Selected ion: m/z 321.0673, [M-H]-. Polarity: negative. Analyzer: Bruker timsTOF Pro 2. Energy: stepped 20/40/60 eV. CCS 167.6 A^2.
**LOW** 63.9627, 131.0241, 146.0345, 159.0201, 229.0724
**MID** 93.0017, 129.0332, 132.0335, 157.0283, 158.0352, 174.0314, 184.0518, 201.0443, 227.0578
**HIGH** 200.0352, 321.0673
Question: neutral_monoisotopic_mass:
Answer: 322.0736
Question: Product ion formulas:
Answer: 227.0578 C11H7N4O2-, 132.0335 C7H4N2O-, 93.0017 C2H5O2S-
Question: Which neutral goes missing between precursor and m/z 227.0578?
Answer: C2H6O2S
Question: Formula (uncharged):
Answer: C13H14N4O4S
Question: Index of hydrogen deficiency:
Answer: 9
Question: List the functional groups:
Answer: benzene ring, imidazole
Question: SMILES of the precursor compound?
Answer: n1oc(-c2cccc3[nH]c(=O)[nH]c23)nc1CCS(=O)(=O)CC
